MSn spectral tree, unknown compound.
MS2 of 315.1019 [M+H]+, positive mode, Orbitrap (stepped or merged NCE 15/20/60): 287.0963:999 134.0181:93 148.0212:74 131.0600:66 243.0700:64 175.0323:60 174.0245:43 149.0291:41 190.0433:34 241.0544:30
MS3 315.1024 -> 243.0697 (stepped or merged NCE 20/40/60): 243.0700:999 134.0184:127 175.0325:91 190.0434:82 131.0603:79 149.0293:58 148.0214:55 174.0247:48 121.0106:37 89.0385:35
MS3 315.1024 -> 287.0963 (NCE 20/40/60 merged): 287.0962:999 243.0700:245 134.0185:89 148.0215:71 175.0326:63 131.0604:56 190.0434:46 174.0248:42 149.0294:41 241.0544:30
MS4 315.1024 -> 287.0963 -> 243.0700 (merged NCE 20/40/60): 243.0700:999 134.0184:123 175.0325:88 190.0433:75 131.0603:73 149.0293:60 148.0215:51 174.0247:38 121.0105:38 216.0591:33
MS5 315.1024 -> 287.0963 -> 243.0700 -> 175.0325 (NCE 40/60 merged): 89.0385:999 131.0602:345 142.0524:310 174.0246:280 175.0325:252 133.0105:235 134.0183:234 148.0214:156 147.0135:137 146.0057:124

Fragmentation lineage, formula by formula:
C14H15N6OS+ -(N2)-> C14H15N4OS+
formula	C14H14N6OS
smiles	c1cc(-c2csc(N3CCOCC3)n2)cc(-n2cnnn2)c1
